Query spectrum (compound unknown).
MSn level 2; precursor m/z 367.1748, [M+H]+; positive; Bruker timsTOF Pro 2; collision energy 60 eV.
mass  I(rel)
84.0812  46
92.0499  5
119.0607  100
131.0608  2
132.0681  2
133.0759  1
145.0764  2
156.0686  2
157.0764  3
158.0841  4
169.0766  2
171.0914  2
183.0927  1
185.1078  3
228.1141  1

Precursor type [M+H]+; M(neutral) = 367.1748 - 1.0073 = 366.1675 Da.
formula_candidates=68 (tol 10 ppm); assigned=C18H21F3N4O; error=+2.1 ppm; rdbe=9
Main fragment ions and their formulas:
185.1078 C12H13N2+, loss of C6H9F3N2O
158.0841 C10H10N2+, loss of C8H12F3N2O
119.0607 C7H7N2+, loss of C11H15F3N2O
92.0499 C6H6N+, loss of C12H16F3N3O
84.0812 C5H10N+, loss of C13H12F3N3O; tetrahydropyridinium (piperidine type)
Hit: 2-(1H-1,3-benzodiazol-2-yl)-N-[3-(trifluoromethyl)cyclobutyl]piperidine-1-carboxamide, C18H21F3N4O, O=C(NC1CC(C(F)(F)F)C1)N1CCCCC1c1nc2ccccc2[nH]1
